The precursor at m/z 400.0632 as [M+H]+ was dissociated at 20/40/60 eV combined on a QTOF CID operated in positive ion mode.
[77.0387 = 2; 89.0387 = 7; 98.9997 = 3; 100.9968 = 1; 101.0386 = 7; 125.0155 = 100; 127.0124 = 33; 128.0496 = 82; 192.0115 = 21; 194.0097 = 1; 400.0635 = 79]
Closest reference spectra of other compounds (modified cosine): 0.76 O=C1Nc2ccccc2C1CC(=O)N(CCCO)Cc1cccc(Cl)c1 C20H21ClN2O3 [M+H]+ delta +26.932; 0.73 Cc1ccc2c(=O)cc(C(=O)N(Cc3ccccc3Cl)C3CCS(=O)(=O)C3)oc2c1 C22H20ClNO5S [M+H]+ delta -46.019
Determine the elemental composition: C18H14ClN5O2S
Formula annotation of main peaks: 192.0115 C9H6NO2S+, 128.0496 C9H6N+, 125.0155 C7H6Cl+, 89.0387 C7H5+
Identify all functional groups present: sulfonamide; benzene ring; pyridine; aryl chloride
Enter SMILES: O=S(=O)(Nc1ncn(Cc2ccc(Cl)cc2)n1)c1cccc2cccnc12
Which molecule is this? N-{1-[(4-chlorophenyl)methyl]-1H-1,2,4-triazol-3-yl}quinoline-8-sulfonamide
